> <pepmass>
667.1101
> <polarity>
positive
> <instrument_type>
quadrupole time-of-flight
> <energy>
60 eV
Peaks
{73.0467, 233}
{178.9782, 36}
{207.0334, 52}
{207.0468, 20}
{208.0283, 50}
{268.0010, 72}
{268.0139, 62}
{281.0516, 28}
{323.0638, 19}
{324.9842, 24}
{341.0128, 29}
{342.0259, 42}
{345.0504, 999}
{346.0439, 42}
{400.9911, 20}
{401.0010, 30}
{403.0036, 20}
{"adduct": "[2M+Na]+", "neutral_mass": "322.0599", "formula": "C12H13F3N2O3S", "precursor_ion": "C24H26F6N4NaO6S2+", "smiles": "CC1(C)CNC(=O)C1NS(=O)(=O)c1ccc(F)c(F)c1F", "name": "N-(4,4-dimethyl-2-oxopyrrolidin-3-yl)-2,3,4-trifluorobenzene-1-sulfonamide"}
